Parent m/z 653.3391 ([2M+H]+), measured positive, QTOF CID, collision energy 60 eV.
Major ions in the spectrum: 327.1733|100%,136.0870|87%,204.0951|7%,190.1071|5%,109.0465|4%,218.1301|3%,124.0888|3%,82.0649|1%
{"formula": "C17H19FN6", "fragments": "327.1733 C17H20FN6+; 204.0951 C11H11FN3+; 136.0870 C7H10N3+", "groups": "benzene ring, pyrazole, aryl fluoride", "smiles": "Fc1cccc(CNc2cnn(Cc3nnc4n3CCCC4)c2)c1", "name": "N-[(3-fluorophenyl)methyl]-1-({5H,6H,7H,8H-[1,2,4]triazolo[4,3-a]pyridin-3-yl}methyl)-1H-pyrazol-4-amine"}
